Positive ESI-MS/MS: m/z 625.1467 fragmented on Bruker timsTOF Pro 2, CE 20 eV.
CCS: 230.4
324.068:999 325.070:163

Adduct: [2M+Na]+
Formula: C13H16FNO4S
Fragments: 324.068 C13H16FNNaO4S+
